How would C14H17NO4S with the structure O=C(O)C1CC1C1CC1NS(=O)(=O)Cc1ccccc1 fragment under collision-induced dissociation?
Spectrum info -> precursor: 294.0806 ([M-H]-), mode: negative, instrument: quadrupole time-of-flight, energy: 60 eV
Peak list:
# + ≤ 5 %
103.9921 [C3H4O2S-],120.0473 [C4H10NOS-],140.0740,141.0756
# ++ 5–30 %
66.0347 [C4H4N-],79.9587 [O3S-]
# +++ > 30 %
63.9628 [O2S-],78.9733 [HNO2S-]
